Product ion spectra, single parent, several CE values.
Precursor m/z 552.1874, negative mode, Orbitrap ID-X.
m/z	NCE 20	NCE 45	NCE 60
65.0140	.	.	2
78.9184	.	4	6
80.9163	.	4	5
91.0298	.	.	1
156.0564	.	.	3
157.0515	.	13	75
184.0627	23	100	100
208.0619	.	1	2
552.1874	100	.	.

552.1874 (C26H22F4N9O-) is most intense at low collision energy but is overtaken by 184.0627 (C9H6N5-) at high collision energy.
1. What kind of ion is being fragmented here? [M-H]-
2. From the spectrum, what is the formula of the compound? C26H23F4N9O
3. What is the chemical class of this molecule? Pyridines and derivatives / Pyridinecarboxylic acids and derivatives
4. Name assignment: Itacitinib
5. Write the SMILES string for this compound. N#CCC1(n2cc(-c3ncnc4[nH]ccc34)cn2)CN(C2CCN(C(=O)c3ccnc(C(F)(F)F)c3F)CC2)C1
